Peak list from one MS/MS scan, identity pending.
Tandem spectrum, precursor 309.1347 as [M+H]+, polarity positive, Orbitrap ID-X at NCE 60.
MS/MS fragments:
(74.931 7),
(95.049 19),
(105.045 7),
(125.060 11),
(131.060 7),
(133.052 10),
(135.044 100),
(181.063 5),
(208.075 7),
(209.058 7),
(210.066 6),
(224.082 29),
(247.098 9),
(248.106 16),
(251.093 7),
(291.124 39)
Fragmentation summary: 291.124 C17H15N4O+; 247.098 C15H11N4+; 135.044 C8H7O2+; 133.052 C8H7NO+; 95.049 C6H7O+. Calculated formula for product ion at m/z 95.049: C6H7O+. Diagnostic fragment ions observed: 135.044 = methylenedioxybenzyl or methoxybenzoyl. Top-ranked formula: C17H16N4O2. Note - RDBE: 12. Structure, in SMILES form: COc1ccc(C(=O)Nc2cccn3nc(C4CC4)nc23)cc1. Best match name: N-{2-CYCLOPROPYL-[1,2,4]TRIAZOLO[1,5-A]PYRIDIN-8-YL}-4-METHOXYBENZAMIDE.
